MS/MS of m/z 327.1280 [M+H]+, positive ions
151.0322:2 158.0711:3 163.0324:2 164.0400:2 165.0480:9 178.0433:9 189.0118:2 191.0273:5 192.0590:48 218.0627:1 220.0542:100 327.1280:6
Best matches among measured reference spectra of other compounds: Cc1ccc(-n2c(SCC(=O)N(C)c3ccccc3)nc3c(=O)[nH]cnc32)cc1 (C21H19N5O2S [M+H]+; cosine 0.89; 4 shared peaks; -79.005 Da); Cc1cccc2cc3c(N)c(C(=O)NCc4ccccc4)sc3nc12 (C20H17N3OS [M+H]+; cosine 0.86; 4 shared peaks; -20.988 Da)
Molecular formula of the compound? C17H18N4OS
What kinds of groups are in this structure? amide; benzene ring; pyridine; thiophene
Please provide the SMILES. CN(C)c1ccnc2sc(C(=O)NCc3ccccc3)c(N)c12
So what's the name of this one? 3-amino-N-benzyl-4-(dimethylamino)thieno[2,3-b]pyridine-2-carboxamide
Instrument: Orbitrap ID-X
Which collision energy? NCE 45%
